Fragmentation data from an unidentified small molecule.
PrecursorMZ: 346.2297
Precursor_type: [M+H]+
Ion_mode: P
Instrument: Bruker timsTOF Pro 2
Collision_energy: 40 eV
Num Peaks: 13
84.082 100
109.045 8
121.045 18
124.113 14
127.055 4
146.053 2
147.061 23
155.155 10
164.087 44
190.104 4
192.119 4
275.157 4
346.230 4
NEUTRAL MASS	345.2216
PRECURSOR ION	C20H29FN3O+
FRAGMENTS	190.104 C12H13FN+, 164.087 C10H11FN+, 155.155 C9H19N2+, 147.061 C10H8F+, 124.113 C8H14N+, 121.045 C8H6F+, 109.045 C7H6F+, 84.082 C5H10N+
DIAGNOSTIC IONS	109.045 = fluorobenzyl
FORMULA	C20H28FN3O
RDBE	8
GROUPS	amide, tertiary amine, benzene ring, pyrrolidine, aryl fluoride
SMILES	O=C(NC1CC1)C(c1ccc(F)cc1)N1CCC(CN2CCCC2)C1
